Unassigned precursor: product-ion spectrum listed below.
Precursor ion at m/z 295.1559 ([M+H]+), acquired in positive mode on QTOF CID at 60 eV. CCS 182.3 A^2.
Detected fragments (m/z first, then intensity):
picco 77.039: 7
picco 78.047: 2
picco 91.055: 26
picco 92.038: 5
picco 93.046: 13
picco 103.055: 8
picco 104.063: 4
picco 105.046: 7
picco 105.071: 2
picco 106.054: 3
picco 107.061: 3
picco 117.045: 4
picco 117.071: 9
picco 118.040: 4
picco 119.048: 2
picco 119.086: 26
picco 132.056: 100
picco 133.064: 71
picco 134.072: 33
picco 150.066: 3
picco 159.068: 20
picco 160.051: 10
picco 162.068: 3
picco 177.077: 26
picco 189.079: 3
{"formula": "C17H18N4O", "smiles": "Cc1ccc(CNC(=O)c2cnc3c(c2)ncn3C)c(C)c1", "name": "N-[(2,4-dimethylphenyl)methyl]-3-methyl-3H-imidazo[4,5-b]pyridine-6-carboxamide"}
